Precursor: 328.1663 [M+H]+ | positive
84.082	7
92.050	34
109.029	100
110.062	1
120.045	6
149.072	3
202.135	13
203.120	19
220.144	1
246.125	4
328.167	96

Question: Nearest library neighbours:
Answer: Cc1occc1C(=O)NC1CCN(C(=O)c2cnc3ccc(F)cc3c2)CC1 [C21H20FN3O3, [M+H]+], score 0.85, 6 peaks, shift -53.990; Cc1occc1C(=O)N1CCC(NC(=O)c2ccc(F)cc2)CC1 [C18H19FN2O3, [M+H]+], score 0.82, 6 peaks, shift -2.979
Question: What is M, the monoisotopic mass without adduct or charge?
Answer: 327.1583
Question: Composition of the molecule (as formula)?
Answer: C18H21N3O3
Question: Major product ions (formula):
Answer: 203.120 C12H15N2O+, 202.135 C12H16N3+, 109.029 C6H5O2+, 92.050 C6H6N+, 84.082 C5H10N+
Question: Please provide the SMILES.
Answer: Cc1cccc(C(=O)N2CCC(NC(=O)c3ccoc3C)CC2)n1
Question: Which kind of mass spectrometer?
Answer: Bruker timsTOF Pro 2
Question: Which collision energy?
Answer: stepped 20/40/60 eV
Question: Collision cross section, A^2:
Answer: 174.7
